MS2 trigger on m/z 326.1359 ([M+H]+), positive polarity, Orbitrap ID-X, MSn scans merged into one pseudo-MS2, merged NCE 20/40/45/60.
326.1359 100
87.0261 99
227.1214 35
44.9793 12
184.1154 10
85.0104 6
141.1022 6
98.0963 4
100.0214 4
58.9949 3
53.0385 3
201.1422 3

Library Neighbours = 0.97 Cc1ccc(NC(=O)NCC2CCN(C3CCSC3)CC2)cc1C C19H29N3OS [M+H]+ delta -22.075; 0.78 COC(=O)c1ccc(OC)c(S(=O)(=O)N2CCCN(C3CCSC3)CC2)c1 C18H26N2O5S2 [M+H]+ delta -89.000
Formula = C15H23N3OS2
Smiles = O=C(NCC1CCN(C2CCSC2)CC1)Nc1cccs1
